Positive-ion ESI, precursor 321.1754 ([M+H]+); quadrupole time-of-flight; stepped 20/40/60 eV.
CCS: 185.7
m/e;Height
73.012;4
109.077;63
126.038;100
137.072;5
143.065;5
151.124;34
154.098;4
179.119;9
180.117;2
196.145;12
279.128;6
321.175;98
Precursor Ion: C16H25N4OS+
Formula: C16H24N4OS
Rdbe: 7
Groups: amide, pyrazole, thiazole
Name: 2-[3,5-dimethyl-1-(propan-2-yl)-1H-pyrazol-4-yl]-N-[1-(4-methyl-1,3-thiazol-2-yl)ethyl]acetamide
Smiles: Cc1csc(C(C)NC(=O)Cc2c(C)nn(C(C)C)c2C)n1
